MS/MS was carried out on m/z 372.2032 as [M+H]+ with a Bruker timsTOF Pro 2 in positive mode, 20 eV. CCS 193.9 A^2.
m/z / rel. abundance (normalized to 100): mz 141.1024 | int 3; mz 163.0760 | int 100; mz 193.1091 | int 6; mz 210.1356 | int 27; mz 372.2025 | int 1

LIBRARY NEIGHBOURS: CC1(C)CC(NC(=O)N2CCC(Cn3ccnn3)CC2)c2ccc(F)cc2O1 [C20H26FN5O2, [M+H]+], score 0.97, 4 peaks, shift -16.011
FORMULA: C19H25N5O3
FRAGMENTS: 210.1356 C9H16N5O+, 193.1091 C9H13N4O+, 163.0760 C10H11O2+
SMILES: CC(NC(=O)N1CCCC(Cn2ccnn2)C1)c1ccc2c(c1)OCCO2
NAME: N-[1-(2,3-dihydro-1,4-benzodioxin-6-yl)ethyl]-3-[(1H-1,2,3-triazol-1-yl)methyl]piperidine-1-carboxamide
